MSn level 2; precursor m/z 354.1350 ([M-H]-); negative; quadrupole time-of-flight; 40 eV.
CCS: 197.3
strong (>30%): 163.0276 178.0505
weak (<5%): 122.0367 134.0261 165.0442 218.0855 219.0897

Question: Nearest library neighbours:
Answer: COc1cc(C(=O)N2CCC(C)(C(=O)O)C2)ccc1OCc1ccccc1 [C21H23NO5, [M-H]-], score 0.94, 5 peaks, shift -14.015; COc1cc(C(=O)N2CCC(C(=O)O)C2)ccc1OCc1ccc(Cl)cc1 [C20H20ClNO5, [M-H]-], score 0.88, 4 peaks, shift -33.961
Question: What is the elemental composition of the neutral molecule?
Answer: C20H21NO5
Question: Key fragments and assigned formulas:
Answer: 218.0855 C12H12NO3-, 178.0505 C9H8NO3-, 163.0276 C8H5NO3-
Question: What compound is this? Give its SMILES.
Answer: COc1cc(C(=O)N2CCC(C(=O)O)C2)ccc1OCc1ccccc1
